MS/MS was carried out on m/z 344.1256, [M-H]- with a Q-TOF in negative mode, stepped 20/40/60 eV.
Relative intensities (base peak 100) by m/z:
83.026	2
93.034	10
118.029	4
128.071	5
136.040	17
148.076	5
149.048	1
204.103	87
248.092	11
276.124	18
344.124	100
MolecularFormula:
C17H19N3O5
Translate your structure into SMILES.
Cc1nc(COc2ccccc2C(=O)N2CCC(C)(C(=O)O)C2)no1
